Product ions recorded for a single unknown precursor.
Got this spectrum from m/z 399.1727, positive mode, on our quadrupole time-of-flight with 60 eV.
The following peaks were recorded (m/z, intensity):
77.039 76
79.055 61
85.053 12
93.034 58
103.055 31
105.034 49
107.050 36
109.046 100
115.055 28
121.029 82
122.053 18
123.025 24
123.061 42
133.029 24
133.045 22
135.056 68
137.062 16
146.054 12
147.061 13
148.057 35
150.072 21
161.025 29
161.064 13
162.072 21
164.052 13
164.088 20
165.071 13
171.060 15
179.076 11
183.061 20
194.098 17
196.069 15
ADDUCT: [M+H]+
FORMULA: C22H23FN2O4
SMILES: O=C(NC1CC1)c1cccc(OCC(=O)N2CCOC(c3ccc(F)cc3)C2)c1
NAME: N-cyclopropyl-3-{2-[2-(4-fluorophenyl)morpholin-4-yl]-2-oxoethoxy}benzamide
